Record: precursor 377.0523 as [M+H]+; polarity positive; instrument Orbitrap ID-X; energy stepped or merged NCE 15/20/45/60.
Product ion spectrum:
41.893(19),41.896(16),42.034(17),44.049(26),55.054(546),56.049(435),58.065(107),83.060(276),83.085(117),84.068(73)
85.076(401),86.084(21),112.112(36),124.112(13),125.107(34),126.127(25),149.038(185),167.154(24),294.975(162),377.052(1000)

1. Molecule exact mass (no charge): 376.0456
2. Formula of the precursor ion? C14H22BrN2O3S+
3. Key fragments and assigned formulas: 85.076 C4H9N2+; 56.049 C3H6N+; 55.054 C4H7+
4. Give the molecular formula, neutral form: C14H21BrN2O3S
5. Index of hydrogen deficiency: 5
6. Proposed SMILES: O=S(=O)(c1ccc(Br)o1)N1CCN(C2CCCCC2)CC1
